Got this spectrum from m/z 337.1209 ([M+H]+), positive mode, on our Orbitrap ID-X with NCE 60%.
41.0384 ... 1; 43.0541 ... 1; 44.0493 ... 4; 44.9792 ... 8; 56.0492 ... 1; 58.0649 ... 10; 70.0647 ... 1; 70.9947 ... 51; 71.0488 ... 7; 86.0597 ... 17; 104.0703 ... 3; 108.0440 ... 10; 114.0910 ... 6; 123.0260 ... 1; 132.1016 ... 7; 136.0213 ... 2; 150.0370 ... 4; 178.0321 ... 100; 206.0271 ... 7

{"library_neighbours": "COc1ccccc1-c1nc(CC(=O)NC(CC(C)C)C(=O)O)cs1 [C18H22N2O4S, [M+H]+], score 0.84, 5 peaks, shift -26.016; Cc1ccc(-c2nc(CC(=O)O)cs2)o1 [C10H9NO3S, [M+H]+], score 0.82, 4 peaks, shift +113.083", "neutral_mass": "336.1144", "formula": "C16H20N2O4S", "fragments": "206.0271 C10H8NO2S+, 178.0321 C9H8NOS+, 108.0440 C6H6NO+, 86.0597 C4H8NO+, 58.0649 C3H8N+", "smiles": "Cc1ccc(-c2nc(CC(=O)N3CCOCC3CCO)cs2)o1"}
